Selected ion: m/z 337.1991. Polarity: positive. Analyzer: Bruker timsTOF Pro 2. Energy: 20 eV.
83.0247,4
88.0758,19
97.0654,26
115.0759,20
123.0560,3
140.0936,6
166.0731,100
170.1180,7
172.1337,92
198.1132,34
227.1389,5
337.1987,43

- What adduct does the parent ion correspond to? [M+H]+
- Calc. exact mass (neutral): 336.1910
- What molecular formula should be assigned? C15H24N6O3
- Determine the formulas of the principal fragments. 198.1132 C10H16NO3+; 172.1337 C9H18NO2+; 166.0731 C6H8N5O+; 115.0759 C6H11O2+; 97.0654 C6H9O+
- Which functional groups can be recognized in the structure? urea; morpholine
- Putative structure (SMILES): CC1CN(C(=O)NCc2nnnn2C2CC2)CC2(CCOC2C)O1
- Which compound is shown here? N-[(1-cyclopropyl-1H-1,2,3,4-tetrazol-5-yl)methyl]-1,7-dimethyl-2,6-dioxa-9-azaspiro[4.5]decane-9-carboxamide
